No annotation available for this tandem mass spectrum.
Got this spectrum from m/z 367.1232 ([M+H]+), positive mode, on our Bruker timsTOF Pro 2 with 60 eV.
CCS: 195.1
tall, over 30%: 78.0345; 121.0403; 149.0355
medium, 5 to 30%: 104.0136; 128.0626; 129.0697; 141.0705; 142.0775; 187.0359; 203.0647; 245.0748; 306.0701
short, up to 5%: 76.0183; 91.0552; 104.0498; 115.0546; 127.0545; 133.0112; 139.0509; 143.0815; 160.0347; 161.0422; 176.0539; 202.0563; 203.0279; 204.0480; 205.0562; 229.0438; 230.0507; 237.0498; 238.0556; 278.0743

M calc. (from [M+H]+): 367.1232 - 1.0073 = 366.1159 Da
Of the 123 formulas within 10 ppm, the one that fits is C19H18N4O2S (+2.4 ppm, RDBE 13).
Fragment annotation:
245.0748 C13H13N2OS+, loss of C6H6N2O
149.0355 C7H5N2O2+, loss of C12H14N2S
121.0403 C6H5N2O+, loss of C13H14N2OS
104.0136 C6H2NO+, loss of C13H17N3OS
78.0345 C5H4N+, loss of C14H15N3O2S
Product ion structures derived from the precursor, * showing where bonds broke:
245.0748 *C(=O)Nc1nc(-c2ccccc2)c(C(C)C)s1
149.0355 *C(=O)c1ccc(C(N)=O)nc1
121.0403 *c1ccc(C(N)=O)nc1
78.0345 *c1ccc(*)nc1
Compound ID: N5-[4-phenyl-5-(propan-2-yl)-1,3-thiazol-2-yl]pyridine-2,5-dicarboxamide; molecular formula C19H18N4O2S; SMILES CC(C)c1sc(NC(=O)c2ccc(C(N)=O)nc2)nc1-c1ccccc1
